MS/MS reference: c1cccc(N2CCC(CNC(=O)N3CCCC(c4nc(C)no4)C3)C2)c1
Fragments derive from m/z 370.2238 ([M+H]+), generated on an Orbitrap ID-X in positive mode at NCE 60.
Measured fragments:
- 55.0542	0.10 [C4H7+]
- 67.0542	0.03 [C5H7+]
- 82.0650	0.05 [C5H8N+]
- 83.0240	0.03 [C3H3N2O+]
- 84.0808	0.05 [C5H10N+]
- 104.0494	0.06 [C7H6N+]
- 105.0699	0.02 [C8H9+]
- 106.0651	0.18 [C7H8N+]
- 118.0652	0.03 [C8H8N+]
- 132.0807	0.14 [C9H10N+]
- 139.0866	0.14 [C7H11N2O+]
- 145.0886	0.05 [C10H11N+]
- 158.0964	1.00 [C11H12N+]
- 160.1120	0.36 [C11H14N+]
- 168.1132	0.07 [C8H14N3O+]
- 203.1179	0.38 [C12H15N2O+]
